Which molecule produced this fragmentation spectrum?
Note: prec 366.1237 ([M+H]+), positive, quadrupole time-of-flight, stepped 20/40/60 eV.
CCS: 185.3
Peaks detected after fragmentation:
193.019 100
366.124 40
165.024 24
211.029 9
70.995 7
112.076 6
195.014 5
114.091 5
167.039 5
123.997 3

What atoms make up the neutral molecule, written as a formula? C15H19N5O4S
Functional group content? carboxylic acid; amide; thiazole
Which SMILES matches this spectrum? Cc1nc(-c2nnc[nH]2)sc1C(=O)N(CCC(=O)O)CC1CCCO1
